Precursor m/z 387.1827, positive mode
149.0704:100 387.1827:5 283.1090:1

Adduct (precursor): [M+H]+
Candidate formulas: C20H23FN4O3 (0.0 ppm), C13H23FN10OS (-1.8 ppm), C14H24FN8O2P (+2.7 ppm), C15H27ClN8S (-3.5 ppm), C20H26ClF3N2 (+4.6 ppm); 46 CHNOPSFCl formulas within 5 ppm
Determine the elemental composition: C20H23FN4O3
Assign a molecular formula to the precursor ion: C20H24FN4O3+
Predicted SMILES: O=C(COc1ccccc1F)N1CCN(C(=O)c2cnn3c2CCCC3)CC1
Instrument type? Orbitrap ID-X
CE: NCE 20%
